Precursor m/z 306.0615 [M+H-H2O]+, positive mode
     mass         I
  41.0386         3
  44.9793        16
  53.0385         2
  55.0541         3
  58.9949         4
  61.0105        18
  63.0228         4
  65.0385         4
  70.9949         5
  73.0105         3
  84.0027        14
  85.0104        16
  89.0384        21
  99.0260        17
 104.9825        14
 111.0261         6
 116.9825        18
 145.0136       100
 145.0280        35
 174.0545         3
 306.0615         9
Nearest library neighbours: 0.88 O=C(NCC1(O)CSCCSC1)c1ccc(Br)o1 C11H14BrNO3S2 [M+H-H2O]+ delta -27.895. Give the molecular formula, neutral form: C15H17NO3S2. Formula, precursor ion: C15H16NO2S2+. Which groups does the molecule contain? amide; alcohol; thioether; benzene ring; furan. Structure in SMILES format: c12ccccc1oc(C(=O)NCC1(O)CSCCSC1)c2. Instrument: Orbitrap ID-X, MSn scans merged into one pseudo-MS2. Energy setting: merged NCE 20/30/40/60.
